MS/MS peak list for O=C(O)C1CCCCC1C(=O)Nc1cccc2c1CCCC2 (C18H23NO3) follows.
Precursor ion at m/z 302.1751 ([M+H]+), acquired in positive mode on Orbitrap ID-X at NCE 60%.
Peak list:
+++ [30-100%]: 81.0697 [C6H9+]; 146.0963 [C10H12N+]; 148.1119 [C10H14N+]; 156.0806 [C11H10N+]; 174.0913 [C11H12NO+]
++ [5-30%]: 55.0541 [C4H7+]; 79.0541 [C6H7+]; 83.0854 [C6H11+]; 106.0650 [C7H8N+]; 109.0647 [C7H9O+]; 129.0697 [C10H9+]; 131.0728 [C9H9N+]; 132.0443 [C8H6NO+]; 144.0807 [C10H10N+]; 147.0803
